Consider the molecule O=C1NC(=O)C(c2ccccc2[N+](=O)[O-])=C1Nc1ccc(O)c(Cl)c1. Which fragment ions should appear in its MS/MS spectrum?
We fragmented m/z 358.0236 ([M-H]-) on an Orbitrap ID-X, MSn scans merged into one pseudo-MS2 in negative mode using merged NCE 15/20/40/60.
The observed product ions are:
271.027 (100) | 151.991 (77) | 297.030 (65) | 358.022 (52) | 41.998 (44) | 272.011 (34) | 235.051 (20) | 102.035 (18) | 314.033 (16) | 296.022 (15) | 118.030 (12) | 167.986 (12) | 207.056 (11) | 116.014 (11) | 311.022 (9) | 165.994 (8) | 268.027 (8) | 233.059 (7) | 182.996 (7) | 205.064 (6)
